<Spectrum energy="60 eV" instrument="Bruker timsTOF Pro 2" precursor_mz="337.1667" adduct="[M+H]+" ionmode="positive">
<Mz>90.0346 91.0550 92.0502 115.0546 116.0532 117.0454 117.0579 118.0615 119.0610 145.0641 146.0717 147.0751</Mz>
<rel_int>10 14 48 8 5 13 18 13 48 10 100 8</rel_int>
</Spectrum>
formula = C19H20N4O2
smiles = c1nc2c(cnn2CC(=O)N2CC(OC)(c3ccccc3)C2)cc1C
